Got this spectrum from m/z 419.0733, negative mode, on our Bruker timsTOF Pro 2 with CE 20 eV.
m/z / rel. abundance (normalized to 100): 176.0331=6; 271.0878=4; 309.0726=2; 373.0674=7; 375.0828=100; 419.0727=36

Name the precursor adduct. [M+HCOO]-
Give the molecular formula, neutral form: C15H16F2N2O5S
2D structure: CN1C(=O)c2ccc(S(=O)(=O)N3CCC(F)(F)C(CO)C3)cc2C1=O
